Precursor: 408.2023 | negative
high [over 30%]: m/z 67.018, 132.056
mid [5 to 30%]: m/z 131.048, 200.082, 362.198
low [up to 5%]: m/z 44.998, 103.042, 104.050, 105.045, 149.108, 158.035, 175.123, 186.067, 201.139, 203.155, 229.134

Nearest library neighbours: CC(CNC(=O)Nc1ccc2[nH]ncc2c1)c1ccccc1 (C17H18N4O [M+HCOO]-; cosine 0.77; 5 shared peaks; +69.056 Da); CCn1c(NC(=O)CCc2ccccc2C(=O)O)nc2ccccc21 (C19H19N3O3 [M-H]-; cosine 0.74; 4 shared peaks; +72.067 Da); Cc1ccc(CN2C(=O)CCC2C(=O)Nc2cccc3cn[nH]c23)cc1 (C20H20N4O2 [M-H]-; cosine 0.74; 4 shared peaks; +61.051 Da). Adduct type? [M+HCOO]-. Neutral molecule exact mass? 363.2059. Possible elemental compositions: C20H29NO5 (-1.3 ppm), C21H33NS2 (-3.7 ppm), C21H25N5O (-5.0 ppm); 15 CHNOPSFCl formulas within 5 ppm. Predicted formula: C21H25N5O. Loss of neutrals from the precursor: CH2O2 (formic acid from the adduct) to 362.198. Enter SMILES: O=C(Nc1ccc2[nH]ncc2c1)C1CCn2c(cnc2C2CCCCC2)C1. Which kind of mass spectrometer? Orbitrap ID-X. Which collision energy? NCE 60%.
